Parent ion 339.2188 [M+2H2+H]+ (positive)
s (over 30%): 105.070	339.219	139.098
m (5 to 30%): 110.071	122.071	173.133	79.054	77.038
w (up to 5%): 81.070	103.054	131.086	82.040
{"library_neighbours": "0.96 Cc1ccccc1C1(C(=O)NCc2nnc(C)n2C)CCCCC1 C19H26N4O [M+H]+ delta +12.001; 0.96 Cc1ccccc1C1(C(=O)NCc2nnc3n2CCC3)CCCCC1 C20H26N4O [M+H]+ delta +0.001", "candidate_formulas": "C17H23FN4O2 (-0.8 ppm), C16H28ClFN2O2 (-6.3 ppm), C19H26O5 (+6.6 ppm), C9H24F2N6O5 (+7.8 ppm), C17H32ClO2P (-7.8 ppm); 31 CHNOPSFCl formulas within 10 ppm", "formula": "C17H23FN4O2", "fragments": "139.098 C6H11N4+; 110.071 C5H8N3+; 105.070 C8H9+", "groups": "methoxy, urea, benzene ring, pyrazole, aryl fluoride", "smiles": "COC(c1ccccc1F)C(C)NC(=O)NCc1cnn(C)c1C", "instrument": "Bruker timsTOF Pro 2", "collision_energy": "20/40/60 eV combined", "ccs": "185.8"}
